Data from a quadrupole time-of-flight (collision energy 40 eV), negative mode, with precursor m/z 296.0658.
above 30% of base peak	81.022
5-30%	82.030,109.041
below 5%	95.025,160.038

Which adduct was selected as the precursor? [M-H]-
Formula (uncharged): C13H10F3N3O2
Give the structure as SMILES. c1(=O)cccnn1CC(=O)Nc1ccc(C(F)(F)F)cc1
